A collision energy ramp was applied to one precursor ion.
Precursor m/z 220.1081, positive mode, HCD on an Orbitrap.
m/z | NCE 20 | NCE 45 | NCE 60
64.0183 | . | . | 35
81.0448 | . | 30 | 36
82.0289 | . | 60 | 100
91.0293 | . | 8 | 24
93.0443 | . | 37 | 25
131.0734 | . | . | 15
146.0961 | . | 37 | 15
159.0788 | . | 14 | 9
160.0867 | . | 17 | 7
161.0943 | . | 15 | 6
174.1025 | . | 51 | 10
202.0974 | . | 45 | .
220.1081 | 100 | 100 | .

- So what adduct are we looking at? [M+H]+
- Formula: C11H13N3O2
- Name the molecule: 5-(2,5-dimethyl-1H-pyrrol-1-yl)-1-methyl-1H-pyrazole-4-carboxylic acid
- Structure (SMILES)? Cc1ccc(C)n1-c1c(C(=O)O)cnn1C
